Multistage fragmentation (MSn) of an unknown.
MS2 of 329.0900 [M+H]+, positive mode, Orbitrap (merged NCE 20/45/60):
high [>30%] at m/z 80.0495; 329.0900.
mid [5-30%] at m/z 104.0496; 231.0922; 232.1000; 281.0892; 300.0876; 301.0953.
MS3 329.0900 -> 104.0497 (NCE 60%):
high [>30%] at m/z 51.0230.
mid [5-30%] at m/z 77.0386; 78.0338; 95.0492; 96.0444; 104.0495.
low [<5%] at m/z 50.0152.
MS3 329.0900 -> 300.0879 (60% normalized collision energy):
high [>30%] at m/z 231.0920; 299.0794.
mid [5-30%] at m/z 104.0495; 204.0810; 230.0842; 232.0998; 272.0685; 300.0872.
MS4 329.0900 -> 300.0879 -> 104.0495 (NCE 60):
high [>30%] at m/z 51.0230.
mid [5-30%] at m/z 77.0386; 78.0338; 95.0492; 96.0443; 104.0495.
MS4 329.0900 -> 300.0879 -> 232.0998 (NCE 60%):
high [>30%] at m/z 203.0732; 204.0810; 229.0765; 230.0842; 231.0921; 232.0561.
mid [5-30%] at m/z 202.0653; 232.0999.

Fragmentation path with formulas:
C18H12F3N2O+ -(C11H6F3NO)-> C7H6N+
C18H12F3N2O+ -(CHO)-> C17H11F3N2+ -(C10H5F3N)-> C7H6N+
Empirical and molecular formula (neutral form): C18H11F3N2O. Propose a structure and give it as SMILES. O=C(C=Cc1ccc2ccc(C(F)(F)F)cc2n1)c1ccncc1.
